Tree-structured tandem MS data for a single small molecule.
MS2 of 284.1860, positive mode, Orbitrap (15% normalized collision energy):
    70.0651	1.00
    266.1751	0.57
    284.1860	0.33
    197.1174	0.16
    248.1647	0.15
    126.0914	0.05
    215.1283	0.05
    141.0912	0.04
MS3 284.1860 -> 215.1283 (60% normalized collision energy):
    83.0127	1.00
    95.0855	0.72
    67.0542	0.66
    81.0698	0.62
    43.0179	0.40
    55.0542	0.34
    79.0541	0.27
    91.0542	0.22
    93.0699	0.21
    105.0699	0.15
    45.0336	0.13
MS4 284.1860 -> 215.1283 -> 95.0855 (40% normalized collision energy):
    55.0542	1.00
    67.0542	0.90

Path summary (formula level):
C15H26NO4+ -(C4H7N)-> C11H19O4+ -(C4H8O4)-> C7H11+
What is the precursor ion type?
[M+H]+
Provide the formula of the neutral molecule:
C15H25NO4
Likely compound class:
Carbonyl compounds
Top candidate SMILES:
CC(C(=O)CCCCC(O)C(C)O)C(=O)N1C=CCC1
